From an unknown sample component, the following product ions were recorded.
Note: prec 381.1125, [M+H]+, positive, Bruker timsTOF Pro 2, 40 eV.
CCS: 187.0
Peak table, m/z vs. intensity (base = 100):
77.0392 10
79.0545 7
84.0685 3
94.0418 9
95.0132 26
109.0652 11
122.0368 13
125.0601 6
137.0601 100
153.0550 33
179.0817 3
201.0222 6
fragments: 137.0601 C8H9O2+; 122.0368 C7H6O2+; 95.0132 C5H3O2+
formula: C17H20N2O6S
rdbe: 9
groups: amide; methoxy; sulfonamide; benzene ring; piperazine; furan
smiles: COc1ccc(S(=O)(=O)N2CCN(C(=O)c3ccco3)CC2)cc1OC
